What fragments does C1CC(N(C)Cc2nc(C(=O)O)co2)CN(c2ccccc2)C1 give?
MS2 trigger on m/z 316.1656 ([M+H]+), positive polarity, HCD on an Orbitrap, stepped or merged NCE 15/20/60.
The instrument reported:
Low abundance (up to 5%): 55.054	95.049	106.065	130.065 | Less abundant (5 to 30%): 104.049	118.065	132.081	158.096	316.166 | Abundant (over 30%): 160.112
